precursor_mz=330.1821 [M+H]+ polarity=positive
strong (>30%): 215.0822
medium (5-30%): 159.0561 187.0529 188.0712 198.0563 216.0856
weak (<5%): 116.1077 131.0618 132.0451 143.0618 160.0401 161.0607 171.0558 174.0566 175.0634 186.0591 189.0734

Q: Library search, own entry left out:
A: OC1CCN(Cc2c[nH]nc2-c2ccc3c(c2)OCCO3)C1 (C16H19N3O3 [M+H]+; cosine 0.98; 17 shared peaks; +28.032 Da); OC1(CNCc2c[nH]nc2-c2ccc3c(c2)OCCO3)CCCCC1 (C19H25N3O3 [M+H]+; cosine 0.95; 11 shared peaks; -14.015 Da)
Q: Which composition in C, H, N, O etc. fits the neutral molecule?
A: C18H23N3O3
Q: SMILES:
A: CC1CN(Cc2c[nH]nc2-c2ccc3c(c2)OCCO3)CCCO1
Q: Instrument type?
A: Bruker timsTOF Pro 2
Q: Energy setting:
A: 40 eV
Q: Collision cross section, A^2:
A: 173.2
